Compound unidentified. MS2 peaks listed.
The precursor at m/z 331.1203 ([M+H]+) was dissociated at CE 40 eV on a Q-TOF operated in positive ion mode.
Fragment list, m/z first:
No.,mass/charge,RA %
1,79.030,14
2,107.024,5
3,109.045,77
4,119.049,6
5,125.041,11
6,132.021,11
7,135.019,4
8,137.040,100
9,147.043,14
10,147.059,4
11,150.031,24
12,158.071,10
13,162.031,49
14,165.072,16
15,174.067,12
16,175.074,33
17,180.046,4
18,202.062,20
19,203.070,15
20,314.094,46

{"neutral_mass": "330.1128", "precursor_ion": "C16H16FN4O3+", "fragments": "314.094 C16H13FN3O3+, 175.074 C11H11O2+, 165.072 C10H10FO+, 158.071 C9H8N3+, 137.040 C8H6FO+, 125.041 C7H6FO+, 119.049 C8H7O+, 109.045 C7H6F+", "neutral_losses": "H3N (ammonia) to 314.094", "diagnostic_ions": "109.045 = fluorobenzyl", "formula": "C16H15FN4O3", "rdbe": "11", "groups": "amide; benzene ring; pyrrolidine; aryl fluoride", "smiles": "NC(=O)c1nccnc1C(=O)N1CCC(Oc2cccc(F)c2)C1"}
